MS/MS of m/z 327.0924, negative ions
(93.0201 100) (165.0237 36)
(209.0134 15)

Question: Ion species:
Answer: [M-H]-
Question: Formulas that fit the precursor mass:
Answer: C16H16N4O2S (+0.9 ppm), C9H16N10S2 (-1.2 ppm), C11H17ClN8S (+3.5 ppm), C10H16ClF3N6O (-9.0 ppm), C12H12N10S (+9.0 ppm); 69 CHNOPSFCl formulas within 10 ppm
Question: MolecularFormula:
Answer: C16H16N4O2S
Question: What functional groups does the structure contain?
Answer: ester, benzene ring, thiazole
Question: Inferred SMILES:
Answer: O(C(=O)c1sc(-c2nnc[nH]2)nc1C)C(C)c1cccc(C)c1
Question: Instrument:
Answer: Bruker timsTOF Pro 2
Question: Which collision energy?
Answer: 40 eV
Question: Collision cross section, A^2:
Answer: 188.2
